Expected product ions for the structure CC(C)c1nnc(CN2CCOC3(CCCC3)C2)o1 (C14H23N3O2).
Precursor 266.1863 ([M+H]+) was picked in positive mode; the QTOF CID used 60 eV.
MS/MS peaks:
big peaks, >30%:
79.054, 81.070, 154.124
mid-size peaks, 5-30%:
70.065, 74.060, 77.038, 86.060, 124.112
small peaks, <5%:
68.049, 80.051, 94.066, 110.097, 112.076
